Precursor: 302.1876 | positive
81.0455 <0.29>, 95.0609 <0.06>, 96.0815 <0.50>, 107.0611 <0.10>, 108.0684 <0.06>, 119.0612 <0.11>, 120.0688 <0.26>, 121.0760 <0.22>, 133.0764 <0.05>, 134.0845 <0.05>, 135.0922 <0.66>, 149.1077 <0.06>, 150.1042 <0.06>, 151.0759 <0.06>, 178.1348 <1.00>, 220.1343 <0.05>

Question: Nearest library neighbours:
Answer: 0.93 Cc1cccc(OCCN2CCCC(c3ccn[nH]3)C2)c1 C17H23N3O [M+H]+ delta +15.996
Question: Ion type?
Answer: [M+H]+
Question: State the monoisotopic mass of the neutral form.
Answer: 301.1790
Question: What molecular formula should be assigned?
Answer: C17H23N3O2
Question: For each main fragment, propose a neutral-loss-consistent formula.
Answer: 178.1348 C10H16N3+, 135.0922 C8H11N2+, 121.0760 C7H9N2+, 120.0688 C7H8N2+, 119.0612 C7H7N2+, 107.0611 C6H7N2+, 96.0815 C6H10N+, 81.0455 C4H5N2+
Question: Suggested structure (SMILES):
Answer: COc1cccc(OCCN2CCCC(c3ccn[nH]3)C2)c1
Question: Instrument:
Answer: Bruker timsTOF Pro 2
Question: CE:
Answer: 40 eV
